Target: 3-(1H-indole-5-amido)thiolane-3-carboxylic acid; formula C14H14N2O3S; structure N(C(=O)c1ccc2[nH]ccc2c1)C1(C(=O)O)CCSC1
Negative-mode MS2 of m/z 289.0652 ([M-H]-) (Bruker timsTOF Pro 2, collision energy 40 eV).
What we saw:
115.043 -> 3
116.051 -> 29
158.062 -> 100
159.056 -> 3
199.088 -> 75
